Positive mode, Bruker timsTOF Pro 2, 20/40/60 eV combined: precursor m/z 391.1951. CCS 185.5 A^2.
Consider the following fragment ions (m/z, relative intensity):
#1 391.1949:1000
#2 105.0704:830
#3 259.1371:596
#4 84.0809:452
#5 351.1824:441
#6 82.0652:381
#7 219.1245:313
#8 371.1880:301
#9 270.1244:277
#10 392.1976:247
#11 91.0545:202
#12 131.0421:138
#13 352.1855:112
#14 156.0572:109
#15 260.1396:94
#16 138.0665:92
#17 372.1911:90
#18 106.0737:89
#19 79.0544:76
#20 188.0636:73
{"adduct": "[M+H]+", "formula": "C20H24F2N4O2", "groups": "amide; benzene ring; piperidine; pyrazole", "smiles": "O=C(Cn1ccc(C(F)F)n1)NC1CCN(C(=O)CCc2ccccc2)CC1"}
